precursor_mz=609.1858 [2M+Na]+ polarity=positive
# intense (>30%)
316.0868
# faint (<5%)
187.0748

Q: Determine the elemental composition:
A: C14H13F2N3O2
Q: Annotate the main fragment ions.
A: 316.0868 C14H13F2N3NaO2+
Q: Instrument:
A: Bruker timsTOF Pro 2
Q: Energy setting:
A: stepped 20/40/60 eV
Q: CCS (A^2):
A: 253.5
